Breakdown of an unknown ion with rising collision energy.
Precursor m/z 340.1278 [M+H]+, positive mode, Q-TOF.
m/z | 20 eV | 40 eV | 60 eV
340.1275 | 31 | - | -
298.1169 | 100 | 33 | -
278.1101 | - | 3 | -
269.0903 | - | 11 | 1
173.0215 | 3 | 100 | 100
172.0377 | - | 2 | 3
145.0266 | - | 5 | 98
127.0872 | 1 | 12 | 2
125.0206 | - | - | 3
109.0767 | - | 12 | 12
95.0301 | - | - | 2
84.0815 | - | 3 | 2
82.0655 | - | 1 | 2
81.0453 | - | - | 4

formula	C16H16F3N3O2
smiles	CC(=O)N1CCCC(c2noc(-c3ccc(F)c(C(F)F)c3)n2)C1
name	1-(3-{5-[3-(difluoromethyl)-4-fluorophenyl]-1,2,4-oxadiazol-3-yl}piperidin-1-yl)ethan-1-one
